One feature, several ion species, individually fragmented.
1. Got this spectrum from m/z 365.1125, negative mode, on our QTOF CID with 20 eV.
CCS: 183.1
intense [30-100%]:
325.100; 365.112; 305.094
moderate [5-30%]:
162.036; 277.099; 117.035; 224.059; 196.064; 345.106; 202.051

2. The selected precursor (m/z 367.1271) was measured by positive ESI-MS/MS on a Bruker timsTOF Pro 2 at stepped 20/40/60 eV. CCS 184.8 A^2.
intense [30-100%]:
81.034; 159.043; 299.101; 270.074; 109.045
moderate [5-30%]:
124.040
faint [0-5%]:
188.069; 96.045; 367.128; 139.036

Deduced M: 366.1198 from 365.1125 as [M-H]-, 366.1198 from 367.1271 as [M+H]+.
Q: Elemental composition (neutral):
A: C18H17F3N2O3
Q: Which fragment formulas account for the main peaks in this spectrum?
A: from the [M+H]+ precursor, 299.101 C14H14F3N2O2+; 270.074 C13H11F3NO2+; 188.069 C9H9F3N+; 159.043 C8H6F3+; 81.034 C5H5O+
Q: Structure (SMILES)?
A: O=C(NC(c1ccccc1)C(F)(F)F)C1CC(=O)N(Cc2ccco2)C1
